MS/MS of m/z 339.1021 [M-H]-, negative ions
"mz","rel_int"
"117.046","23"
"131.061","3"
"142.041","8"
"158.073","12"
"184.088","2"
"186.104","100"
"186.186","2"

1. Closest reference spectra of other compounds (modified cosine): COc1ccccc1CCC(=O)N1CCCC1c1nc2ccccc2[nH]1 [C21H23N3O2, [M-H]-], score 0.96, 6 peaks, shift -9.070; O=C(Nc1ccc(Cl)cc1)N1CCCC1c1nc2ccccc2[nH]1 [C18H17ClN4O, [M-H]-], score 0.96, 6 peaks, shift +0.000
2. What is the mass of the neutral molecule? 340.1091
3. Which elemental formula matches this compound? C18H17ClN4O
4. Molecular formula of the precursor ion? C18H16ClN4O-
5. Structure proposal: O=C(Nc1cccc(Cl)c1)N1CCCC1c1nc2ccccc2[nH]1
6. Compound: 2-(1H-1,3-benzodiazol-2-yl)-N-(3-chlorophenyl)pyrrolidine-1-carboxamide
7. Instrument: Bruker timsTOF Pro 2
8. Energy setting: stepped 20/40/60 eV
9. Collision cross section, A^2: 182.1
